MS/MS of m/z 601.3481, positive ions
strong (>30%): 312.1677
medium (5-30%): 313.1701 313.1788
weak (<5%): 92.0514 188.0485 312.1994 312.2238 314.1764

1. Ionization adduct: [2M+Na]+
2. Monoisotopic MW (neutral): 289.1790
3. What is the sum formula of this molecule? C16H23N3O2
4. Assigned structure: CN1CCC(Nc2ccc(C(=O)NC(C)(C)C)cc2)C1=O
5. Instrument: Bruker timsTOF Pro 2
6. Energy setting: 60 eV
7. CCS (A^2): 241.2
